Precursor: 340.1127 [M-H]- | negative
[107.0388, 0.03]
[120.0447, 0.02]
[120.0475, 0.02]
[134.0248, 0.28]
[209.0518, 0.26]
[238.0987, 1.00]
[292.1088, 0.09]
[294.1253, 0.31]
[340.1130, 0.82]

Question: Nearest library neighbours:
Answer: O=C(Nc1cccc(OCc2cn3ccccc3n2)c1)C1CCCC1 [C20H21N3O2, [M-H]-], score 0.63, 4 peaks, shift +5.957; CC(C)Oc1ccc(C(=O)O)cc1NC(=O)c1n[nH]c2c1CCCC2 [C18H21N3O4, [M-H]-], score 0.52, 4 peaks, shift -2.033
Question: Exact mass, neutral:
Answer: 341.1198
Question: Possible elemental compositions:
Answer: C16H13F2N7 (-0.2 ppm), C18H19N3O2S (+0.5 ppm), C11H22ClFN5O2P (+4.7 ppm), C10H20FN5O5S (+9.0 ppm); 61 CHNOPSFCl formulas within 10 ppm
Question: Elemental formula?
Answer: C18H19N3O2S
Question: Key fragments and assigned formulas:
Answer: 294.1253 C17H16N3O2-; 292.1088 C17H14N3O2-; 238.0987 C14H12N3O-; 209.0518 C10H11NO2S-; 134.0248 C7H4NO2-
Question: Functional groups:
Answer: amide, thioether, benzene ring, pyridine, imidazole
Question: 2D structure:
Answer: CSC(C)C(=O)Nc1cccc(OCc2cn3ccccc3n2)c1
Question: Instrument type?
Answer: Bruker timsTOF Pro 2
Question: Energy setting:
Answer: 20 eV
Question: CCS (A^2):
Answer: 181.8
